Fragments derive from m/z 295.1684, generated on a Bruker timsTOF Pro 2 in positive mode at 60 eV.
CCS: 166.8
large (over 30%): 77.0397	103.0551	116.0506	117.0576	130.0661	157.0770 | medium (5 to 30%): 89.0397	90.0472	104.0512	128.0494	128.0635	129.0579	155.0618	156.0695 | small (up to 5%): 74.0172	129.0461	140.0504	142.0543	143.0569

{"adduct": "[M+H]+", "formula": "C16H18N6", "smiles": "C1Cc2ncnn2CC1NCc1ccn(-c2ccccc2)n1"}
